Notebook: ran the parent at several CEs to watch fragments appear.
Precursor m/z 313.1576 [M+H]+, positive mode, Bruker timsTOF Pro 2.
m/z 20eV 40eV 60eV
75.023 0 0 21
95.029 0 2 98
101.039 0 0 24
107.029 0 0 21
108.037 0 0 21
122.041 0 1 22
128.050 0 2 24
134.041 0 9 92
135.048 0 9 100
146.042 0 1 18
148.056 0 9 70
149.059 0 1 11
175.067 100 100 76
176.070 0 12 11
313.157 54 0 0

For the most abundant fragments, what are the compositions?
175.067 C10H8FN2+; 128.050 C9H6N+; 95.029 C6H4F+; 75.023 C6H3+
Based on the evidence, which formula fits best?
C16H17FN6
Chemical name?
N-{[1-(3-fluorophenyl)-1H-pyrazol-3-yl]methyl}-5H,6H,7H,8H-[1,2,4]triazolo[1,5-a]pyridin-6-amine
Write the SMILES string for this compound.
Fc1cccc(-n2ccc(CNC3CCc4ncnn4C3)n2)c1
